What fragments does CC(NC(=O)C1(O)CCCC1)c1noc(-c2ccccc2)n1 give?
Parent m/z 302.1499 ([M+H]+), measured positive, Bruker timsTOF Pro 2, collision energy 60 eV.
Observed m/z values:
65.039:6 67.055:32 70.029:4 77.039:100 85.065:14 95.049:10 104.050:9 105.034:85 173.070:3
CCS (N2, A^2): 171.4
